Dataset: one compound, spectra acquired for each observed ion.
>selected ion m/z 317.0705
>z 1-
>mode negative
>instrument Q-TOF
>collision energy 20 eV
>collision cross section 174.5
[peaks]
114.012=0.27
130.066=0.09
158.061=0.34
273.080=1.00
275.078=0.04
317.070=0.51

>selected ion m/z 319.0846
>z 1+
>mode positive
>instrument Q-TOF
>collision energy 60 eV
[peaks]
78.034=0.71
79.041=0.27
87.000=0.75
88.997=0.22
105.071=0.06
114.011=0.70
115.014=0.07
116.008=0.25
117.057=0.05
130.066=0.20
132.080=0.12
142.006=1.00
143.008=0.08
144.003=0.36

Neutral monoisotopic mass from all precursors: 318.0778 from 317.0705 as [M-H]-; 318.0773 from 319.0846 as [M+H]+.
1. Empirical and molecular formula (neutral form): C16H15ClN2O3
2. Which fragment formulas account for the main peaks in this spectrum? from the [M-H]- precursor, 273.080 C15H14ClN2O-, 158.061 C10H8NO-, 130.066 C9H8N-, 114.012 C5H5ClN-
3. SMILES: Cn1cc(Cl)cc1C(=O)N1Cc2ccccc2CC1C(=O)O
